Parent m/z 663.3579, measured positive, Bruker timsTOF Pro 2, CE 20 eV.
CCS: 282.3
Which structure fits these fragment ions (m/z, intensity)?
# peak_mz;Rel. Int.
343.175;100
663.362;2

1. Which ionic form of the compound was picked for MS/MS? [2M+Na]+
2. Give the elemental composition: C16H24N4O3
3. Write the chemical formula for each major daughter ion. 343.175 C16H24N4NaO3+
